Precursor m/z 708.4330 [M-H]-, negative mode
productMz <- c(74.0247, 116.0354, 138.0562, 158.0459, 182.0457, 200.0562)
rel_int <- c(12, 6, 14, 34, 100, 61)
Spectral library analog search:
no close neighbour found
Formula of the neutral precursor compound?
C38H63NO11
Which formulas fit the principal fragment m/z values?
200.0562 C8H10NO5-, 182.0457 C8H8NO4-, 158.0459 C6H8NO4-
Compound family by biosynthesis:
Terpenoids / Triterpenoids
Give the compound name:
Fasciculic acid C
Proposed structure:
CC(O)(CC(=O)NCC(=O)O)CC(=O)OC1C(O)CC2(C)C3=C(CCC2C1(C)C)C1(C)CCC(C(CO)CCC(O)C(C)(C)O)C1(C)C(O)C3
What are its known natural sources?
Hypholoma fasciculare
Which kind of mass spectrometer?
Orbitrap ID-X
Which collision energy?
NCE 30%
